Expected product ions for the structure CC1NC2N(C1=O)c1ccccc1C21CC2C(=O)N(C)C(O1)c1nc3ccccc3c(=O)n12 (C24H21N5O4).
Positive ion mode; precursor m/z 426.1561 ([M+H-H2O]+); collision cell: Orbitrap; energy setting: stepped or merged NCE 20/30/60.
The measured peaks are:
<mz>240.077 171.055 426.158 199.050 212.082 130.029 171.091</mz>
<h>100 46 20 20 11 5 3</h>
<label>"C13H10N3O2+" "C10H7N2O+" "C24H20N5O3+" "C11H7N2O2+" "C12H10N3O+" "C8H4NO+" "C11H11N2+"</label>
